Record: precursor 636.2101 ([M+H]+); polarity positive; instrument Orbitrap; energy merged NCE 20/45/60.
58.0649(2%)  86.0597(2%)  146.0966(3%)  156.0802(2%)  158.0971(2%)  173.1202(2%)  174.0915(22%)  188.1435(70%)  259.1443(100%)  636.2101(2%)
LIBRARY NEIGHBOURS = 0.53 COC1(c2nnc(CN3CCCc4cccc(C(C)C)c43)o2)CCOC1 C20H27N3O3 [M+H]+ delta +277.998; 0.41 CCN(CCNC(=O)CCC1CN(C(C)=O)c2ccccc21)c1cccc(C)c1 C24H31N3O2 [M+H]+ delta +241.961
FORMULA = C29H32F3N5O6S
FRAGMENTS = 259.1443 C15H19N2O2+; 188.1435 C13H18N+; 174.0915 C11H12NO+; 146.0966 C10H12N+
SMILES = Cc1cc(N2C(=O)NC(=O)C2(C)C)cc(C)c1CCS(=O)(=O)N1CCC2(CC1)N=C(c1ccc(OC(F)(F)F)cc1)NC2=O
